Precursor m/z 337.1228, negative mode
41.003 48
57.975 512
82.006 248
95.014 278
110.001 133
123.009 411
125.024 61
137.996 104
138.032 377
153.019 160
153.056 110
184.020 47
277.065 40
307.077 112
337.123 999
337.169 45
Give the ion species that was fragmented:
[M-H]-
Formula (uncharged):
C16H22N2O4S
Ion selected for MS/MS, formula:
C16H21N2O4S-
Fragment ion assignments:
307.077 C14H15N2O4S-; 277.065 C13H13N2O3S-; 153.056 C8H9O3-; 57.975 CNS-
So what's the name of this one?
3,4,5-trimethoxy-N-(1-piperidinylcarbothioyl)benzamide
Elucidated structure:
COc1cc(C(=O)NC(=S)N2CCCCC2)cc(OC)c1OC
MS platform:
Orbitrap ID-X, MSn scans merged into one pseudo-MS2
Which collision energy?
merged NCE 20/40/45/60
